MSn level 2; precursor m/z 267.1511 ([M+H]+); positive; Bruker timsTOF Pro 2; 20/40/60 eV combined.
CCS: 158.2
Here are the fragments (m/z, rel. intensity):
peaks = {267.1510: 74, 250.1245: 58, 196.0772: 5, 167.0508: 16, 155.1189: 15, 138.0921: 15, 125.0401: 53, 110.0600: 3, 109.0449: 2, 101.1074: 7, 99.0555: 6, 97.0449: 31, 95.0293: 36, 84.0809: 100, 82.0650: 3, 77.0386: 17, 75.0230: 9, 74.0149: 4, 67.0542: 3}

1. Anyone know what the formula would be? C14H19FN2O2
2. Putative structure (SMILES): NC1CCN(C(=O)CCOc2ccccc2F)CC1
